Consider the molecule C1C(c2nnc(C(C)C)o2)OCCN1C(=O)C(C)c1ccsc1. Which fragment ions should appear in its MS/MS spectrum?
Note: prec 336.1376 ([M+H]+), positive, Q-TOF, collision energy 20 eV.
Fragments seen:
mass/charge	Intensity	annotation
111.0266	174	C6H7S+
139.0216	23	C7H7OS+
182.0638	34	C9H12NOS+
198.1244	1000	C9H16N3O2+
318.1274	56	C16H20N3O2S+
336.1380	458	C16H22N3O3S+
Collision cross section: 171.6
